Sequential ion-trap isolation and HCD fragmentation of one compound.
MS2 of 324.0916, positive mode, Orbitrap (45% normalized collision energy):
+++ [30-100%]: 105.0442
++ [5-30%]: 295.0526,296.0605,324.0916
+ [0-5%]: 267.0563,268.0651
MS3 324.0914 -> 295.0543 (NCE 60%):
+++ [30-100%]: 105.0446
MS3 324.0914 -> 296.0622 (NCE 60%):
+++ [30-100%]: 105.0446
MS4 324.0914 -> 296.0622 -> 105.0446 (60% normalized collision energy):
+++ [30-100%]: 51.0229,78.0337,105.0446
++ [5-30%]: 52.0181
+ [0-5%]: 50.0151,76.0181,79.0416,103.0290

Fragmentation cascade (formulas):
C16H14N5OS+ -(C2H5)-> C14H9N5OS+
C16H14N5OS+ -(C2H4)-> C14H10N5OS+
adduct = [M+H]+
formula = C16H13N5OS
smiles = c1cnccc1-c1nnc2sc(-c3ccccc3OCC)nn12
